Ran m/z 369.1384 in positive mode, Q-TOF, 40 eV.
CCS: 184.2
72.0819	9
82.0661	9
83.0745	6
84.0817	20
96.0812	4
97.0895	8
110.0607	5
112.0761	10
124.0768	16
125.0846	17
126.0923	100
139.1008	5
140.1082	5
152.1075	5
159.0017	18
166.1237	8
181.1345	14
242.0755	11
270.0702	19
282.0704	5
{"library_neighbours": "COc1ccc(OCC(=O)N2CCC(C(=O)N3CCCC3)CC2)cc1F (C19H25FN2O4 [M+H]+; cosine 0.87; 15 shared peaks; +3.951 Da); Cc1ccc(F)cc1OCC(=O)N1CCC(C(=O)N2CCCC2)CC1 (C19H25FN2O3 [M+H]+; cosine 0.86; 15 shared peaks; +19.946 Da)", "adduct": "[M+H]+", "neutral_mass": "368.1303", "candidate_formulas": "C14H24O11 (-2.0 ppm), C18H22ClFN2O3 (+2.2 ppm), C16H18F2N4O4 (+4.1 ppm), C18H22ClF5 (-5.2 ppm), C15H26ClFN2O3S (-6.9 ppm); 103 CHNOPSFCl formulas within 10 ppm", "formula": "C18H22ClFN2O3", "fragments": "270.0702 C13H14ClFNO2+; 242.0755 C12H14ClFNO+; 159.0017 C7H5ClFO+; 126.0923 C7H12NO+; 125.0846 C7H11NO+; 112.0761 C6H10NO+; 84.0817 C5H10N+; 72.0819 C4H10N+", "smiles": "O=C(COc1c(F)cccc1Cl)N1CCC(C(=O)N2CCCC2)CC1"}
